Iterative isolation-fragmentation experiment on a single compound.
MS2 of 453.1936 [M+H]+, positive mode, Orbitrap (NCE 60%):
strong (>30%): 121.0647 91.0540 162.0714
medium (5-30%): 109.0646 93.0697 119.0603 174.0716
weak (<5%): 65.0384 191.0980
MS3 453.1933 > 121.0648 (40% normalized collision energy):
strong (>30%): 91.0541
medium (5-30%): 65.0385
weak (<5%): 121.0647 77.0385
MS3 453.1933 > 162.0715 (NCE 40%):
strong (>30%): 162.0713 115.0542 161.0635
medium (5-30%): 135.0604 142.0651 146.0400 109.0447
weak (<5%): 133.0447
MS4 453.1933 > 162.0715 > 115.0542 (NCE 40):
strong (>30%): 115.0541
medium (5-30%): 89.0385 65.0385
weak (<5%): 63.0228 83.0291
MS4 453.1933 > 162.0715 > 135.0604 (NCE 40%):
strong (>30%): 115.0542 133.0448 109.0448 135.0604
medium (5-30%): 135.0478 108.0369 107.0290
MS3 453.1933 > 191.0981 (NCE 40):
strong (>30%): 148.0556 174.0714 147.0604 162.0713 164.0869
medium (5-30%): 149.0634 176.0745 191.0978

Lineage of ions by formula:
C24H26FN4O4+ -(C16H17FN4O3)-> C8H9O+
C24H26FN4O4+ -(C14H17N3O4)-> C10H9FN+ -(CH2FN)-> C9H7+
C24H26FN4O4+ -(C14H17N3O4)-> C10H9FN+ -(CHN)-> C9H8F+
C24H26FN4O4+ -(C13H14N2O4)-> C11H12FN2+
formula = C24H25FN4O4
smiles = COc1ccccc1CN1C(=O)NC(CCC(=O)NCCc2c[nH]c3ccc(F)cc23)C1=O
